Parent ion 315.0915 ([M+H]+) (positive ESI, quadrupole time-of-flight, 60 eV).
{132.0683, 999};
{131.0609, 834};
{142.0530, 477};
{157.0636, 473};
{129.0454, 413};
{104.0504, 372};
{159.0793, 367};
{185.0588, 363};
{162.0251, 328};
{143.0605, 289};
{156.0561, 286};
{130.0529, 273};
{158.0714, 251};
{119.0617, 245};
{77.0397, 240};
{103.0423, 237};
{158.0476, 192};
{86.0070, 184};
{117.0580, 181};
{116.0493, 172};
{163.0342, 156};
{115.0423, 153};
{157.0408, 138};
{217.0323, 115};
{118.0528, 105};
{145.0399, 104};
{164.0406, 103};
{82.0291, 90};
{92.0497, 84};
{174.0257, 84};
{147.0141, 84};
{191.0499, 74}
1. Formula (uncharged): C15H14N4O2S
2. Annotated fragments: 156.0561 C9H6N3+, 143.0605 C9H7N2+, 142.0530 C9H6N2+
3. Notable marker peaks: 77.0397 = phenyl
4. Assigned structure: CSc1cnn(-c2ccccc2)c1NC(=O)Cc1ccon1
